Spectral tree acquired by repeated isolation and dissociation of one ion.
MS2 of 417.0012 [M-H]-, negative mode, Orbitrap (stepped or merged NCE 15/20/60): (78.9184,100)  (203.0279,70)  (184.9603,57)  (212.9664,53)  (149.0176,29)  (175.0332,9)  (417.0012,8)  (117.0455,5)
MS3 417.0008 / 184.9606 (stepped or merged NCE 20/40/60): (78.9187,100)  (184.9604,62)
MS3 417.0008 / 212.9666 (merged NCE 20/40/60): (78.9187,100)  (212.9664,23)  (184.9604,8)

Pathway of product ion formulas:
C17H14BrN4O2S-, minus C10H8N2OS gives C7H6BrN2O-
1. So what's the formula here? C17H15BrN4O2S
2. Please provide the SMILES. CC(Sc1nc2ccccc2[nH]1)C(=O)NN=Cc1cc(Br)ccc1O
3. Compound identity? KH7
